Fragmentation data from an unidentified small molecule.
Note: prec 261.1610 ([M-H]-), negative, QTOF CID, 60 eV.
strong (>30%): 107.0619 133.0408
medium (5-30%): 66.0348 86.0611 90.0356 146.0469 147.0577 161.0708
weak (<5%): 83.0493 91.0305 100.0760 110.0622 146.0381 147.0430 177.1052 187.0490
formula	C15H22N2O2
smiles	CCCCC(=O)Nc1cccc(NC(=O)C(C)C)c1
